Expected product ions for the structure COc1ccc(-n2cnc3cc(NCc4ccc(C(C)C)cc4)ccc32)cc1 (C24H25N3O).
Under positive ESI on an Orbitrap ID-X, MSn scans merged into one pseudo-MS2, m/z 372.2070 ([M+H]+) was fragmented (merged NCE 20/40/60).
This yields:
peak 239.1056 / 999 C14H13N3O+, peak 372.2072 / 560 C24H26N3O+, peak 196.0870 / 350 C12H10N3+,
peak 224.0821 / 340 C13H10N3O+, peak 171.0918 / 182, peak 169.0761 / 173,
peak 105.0699 / 156 C8H9+, peak 212.0947 / 129, peak 133.1012 / 128 C10H13+,
peak 105.0447 / 78, peak 79.0417 / 60, peak 238.0979 / 60 C14H12N3O+,
peak 208.0873 / 51 C13H10N3+, peak 95.0491 / 49 C6H7O+, peak 115.0542 / 46 C9H7+,
peak 144.0808 / 43, peak 197.0711 / 40, peak 195.0793 / 40,
peak 132.0558 / 35 C7H6N3+, peak 133.0523 / 32
